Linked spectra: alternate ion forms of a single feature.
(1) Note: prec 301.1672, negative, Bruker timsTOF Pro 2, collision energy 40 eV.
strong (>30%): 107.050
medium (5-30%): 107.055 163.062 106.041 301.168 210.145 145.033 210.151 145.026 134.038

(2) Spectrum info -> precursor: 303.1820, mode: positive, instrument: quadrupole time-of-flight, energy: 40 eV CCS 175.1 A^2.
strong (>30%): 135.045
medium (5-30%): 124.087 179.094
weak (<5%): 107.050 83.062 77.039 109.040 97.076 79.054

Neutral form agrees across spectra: 302.1745 from 301.1672 as [M-H]-; 302.1747 from 303.1820 as [M+H]+.
Q: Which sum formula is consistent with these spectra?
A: C16H22N4O2
Q: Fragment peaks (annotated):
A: from the [M-H]- precursor, 107.050 C7H7O-
Q: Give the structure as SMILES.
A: Cc1ccc(C(=O)NCC(c2cnn(C)c2)N(C)C)c(O)c1
